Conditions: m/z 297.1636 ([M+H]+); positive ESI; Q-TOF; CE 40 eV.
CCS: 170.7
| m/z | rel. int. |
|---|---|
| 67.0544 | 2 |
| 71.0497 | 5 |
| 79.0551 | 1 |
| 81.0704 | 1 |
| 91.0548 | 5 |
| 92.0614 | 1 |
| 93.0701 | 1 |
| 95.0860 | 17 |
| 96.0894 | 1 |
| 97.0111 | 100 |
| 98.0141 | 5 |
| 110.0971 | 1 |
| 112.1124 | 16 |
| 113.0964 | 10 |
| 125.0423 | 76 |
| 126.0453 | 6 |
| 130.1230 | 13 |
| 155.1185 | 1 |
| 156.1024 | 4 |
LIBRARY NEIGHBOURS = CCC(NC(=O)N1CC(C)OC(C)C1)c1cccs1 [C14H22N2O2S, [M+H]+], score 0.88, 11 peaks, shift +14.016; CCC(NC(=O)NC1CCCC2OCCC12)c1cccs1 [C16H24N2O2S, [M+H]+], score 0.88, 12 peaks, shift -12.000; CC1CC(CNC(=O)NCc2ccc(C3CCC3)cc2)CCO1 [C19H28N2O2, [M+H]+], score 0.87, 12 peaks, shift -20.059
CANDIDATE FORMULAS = C15H24N2O2S (+1.6 ppm), C14H26ClFO3 (+2.9 ppm), C13H23F3N2S (+9.9 ppm); 24 CHNOPSFCl formulas within 10 ppm
FORMULA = C15H24N2O2S
PRECURSOR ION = C15H25N2O2S+
FRAGMENTS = 130.1230 C7H16NO+, 125.0423 C7H9S+, 113.0964 C7H13O+, 112.1124 C7H14N+, 97.0111 C5H5S+, 95.0860 C7H11+, 91.0548 C7H7+, 71.0497 C4H7O+
RDBE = 5
SMILES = CCC(NC(=O)N1CCCC1(CC)CO)c1cccs1
